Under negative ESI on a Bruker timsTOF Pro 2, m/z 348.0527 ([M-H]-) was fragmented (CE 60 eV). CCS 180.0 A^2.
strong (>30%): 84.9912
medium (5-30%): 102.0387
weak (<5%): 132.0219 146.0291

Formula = C14H14F3NO4S
Fragments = 132.0219 C8H4O2-, 102.0387 C4H8NS-, 84.9912 CF3O-
Smiles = O=C(Cc1ccc(OC(F)(F)F)cc1)NC1(C(=O)O)CCSC1
Name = 3-{2-[4-(trifluoromethoxy)phenyl]acetamido}thiolane-3-carboxylic acid
